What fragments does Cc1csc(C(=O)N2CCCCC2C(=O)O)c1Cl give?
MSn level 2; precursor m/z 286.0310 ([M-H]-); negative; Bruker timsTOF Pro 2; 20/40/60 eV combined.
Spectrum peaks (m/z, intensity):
> 97.011 / 53
> 130.972 / 746
> 154.050 / 470
> 206.064 / 70
> 286.030 / 999
CCS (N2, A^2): 227.3
